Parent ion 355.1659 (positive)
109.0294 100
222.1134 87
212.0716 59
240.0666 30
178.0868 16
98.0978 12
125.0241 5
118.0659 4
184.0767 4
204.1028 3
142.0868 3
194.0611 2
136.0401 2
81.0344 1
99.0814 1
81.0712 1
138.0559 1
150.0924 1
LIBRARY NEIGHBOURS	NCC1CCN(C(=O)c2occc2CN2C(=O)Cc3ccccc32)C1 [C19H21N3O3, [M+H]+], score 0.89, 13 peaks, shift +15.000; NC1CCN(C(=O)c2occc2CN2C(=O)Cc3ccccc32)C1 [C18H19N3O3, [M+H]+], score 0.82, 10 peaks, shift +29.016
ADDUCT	[M+H]+
FORMULA	C20H22N2O4
FRAGMENTS	222.1134 C12H16NO3+; 212.0716 C13H10NO2+; 109.0294 C6H5O2+
SMILES	C(C)(O)C1CCN(C(=O)c2occc2CN2C(=O)Cc3ccccc32)C1
INSTRUMENT	Bruker timsTOF Pro 2
COLLISION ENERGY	40 eV
CCS	184.7
